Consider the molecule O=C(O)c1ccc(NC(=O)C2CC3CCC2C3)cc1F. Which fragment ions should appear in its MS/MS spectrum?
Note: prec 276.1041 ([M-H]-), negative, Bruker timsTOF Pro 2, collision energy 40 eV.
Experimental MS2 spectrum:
s [>30%]: m/z 110.0409,212.1081,232.1139
m [5-30%]: m/z 90.0341,162.0919,276.1039
w [<5%]: m/z 134.0243,154.0304
Collision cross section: 175.3
